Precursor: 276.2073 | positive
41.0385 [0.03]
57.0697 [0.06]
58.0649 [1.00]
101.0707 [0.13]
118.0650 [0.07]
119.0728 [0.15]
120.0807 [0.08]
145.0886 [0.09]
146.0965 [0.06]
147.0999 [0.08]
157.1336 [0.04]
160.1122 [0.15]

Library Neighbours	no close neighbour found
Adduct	[M+H]+
Neutral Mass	275.1998
Formula	C16H25N3O
Diagnostic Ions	57.0697 = butyl cation
Smiles	CCC(C)NC(=O)NCC(C)N1CCc2ccccc21
Instrument	Orbitrap ID-X
Collision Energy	NCE 60
